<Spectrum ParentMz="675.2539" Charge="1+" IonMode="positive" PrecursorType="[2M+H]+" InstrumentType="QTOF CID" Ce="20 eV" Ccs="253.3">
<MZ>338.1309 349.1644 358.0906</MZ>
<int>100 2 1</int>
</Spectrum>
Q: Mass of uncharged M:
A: 337.1227
Q: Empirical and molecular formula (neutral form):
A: C19H16FN3O2
Q: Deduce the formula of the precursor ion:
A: C38H33F2N6O4+
